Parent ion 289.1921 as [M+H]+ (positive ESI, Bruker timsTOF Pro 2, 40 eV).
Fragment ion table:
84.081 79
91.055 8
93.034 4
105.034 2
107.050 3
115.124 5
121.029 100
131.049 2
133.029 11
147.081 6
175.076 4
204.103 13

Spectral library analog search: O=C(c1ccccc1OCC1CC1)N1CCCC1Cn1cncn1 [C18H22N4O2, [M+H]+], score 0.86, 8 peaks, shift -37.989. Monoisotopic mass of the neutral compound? 288.1838. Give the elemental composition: C17H24N2O2. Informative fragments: 105.034 = benzoyl; 84.081 = tetrahydropyridinium (piperidine type). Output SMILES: CNC1CCCN(C(=O)c2ccccc2OCC2CC2)C1.
